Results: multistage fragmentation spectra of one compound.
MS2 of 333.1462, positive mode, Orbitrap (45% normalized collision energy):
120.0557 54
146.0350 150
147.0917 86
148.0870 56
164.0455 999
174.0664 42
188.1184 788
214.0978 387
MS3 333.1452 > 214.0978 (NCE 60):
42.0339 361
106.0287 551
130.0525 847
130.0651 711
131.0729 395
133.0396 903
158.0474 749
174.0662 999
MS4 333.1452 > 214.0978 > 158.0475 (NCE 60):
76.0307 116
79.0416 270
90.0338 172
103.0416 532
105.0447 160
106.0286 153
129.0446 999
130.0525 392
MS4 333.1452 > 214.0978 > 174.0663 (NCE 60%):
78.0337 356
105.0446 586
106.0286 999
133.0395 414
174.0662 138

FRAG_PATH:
C18H17N6O+ -(C6H5N3)-> C12H12N3O+ -(C3H4)-> C9H8N3O+
Which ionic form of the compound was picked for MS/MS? [M+H]+. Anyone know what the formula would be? C18H16N6O. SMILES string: Cc1cc(C)n(-c2ccc(NC(=O)c3[nH]nc4ncccc34)cc2)n1.
